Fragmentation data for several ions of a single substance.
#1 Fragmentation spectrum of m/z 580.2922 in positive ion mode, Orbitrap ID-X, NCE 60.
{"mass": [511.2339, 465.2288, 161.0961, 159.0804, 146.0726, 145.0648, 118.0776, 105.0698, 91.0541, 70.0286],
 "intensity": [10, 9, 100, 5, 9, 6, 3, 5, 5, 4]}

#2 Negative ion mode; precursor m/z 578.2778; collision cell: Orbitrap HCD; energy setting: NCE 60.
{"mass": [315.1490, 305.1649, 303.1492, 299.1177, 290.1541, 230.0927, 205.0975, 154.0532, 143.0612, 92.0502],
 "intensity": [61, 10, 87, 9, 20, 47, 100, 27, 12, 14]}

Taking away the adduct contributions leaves 579.2849 from 580.2922 as [M+H]+, 579.2851 from 578.2778 as [M-H]-.
{"formula": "C34H37N5O4", "fragments": "from the [M-H]- precursor, 230.0927 C12H12N3O2-, 205.0975 C11H13N2O2-, 154.0532 C10H6N2-, 143.0612 C9H7N2-, 92.0502 C6H6N-", "smiles": "Cc1c(NC(=O)c2ccc(C(C)(C)C)cc2)cccc1-c1cn(C)c(=O)c(Nc2ccc(C(=O)N3CCOCC3)cc2)n1"}
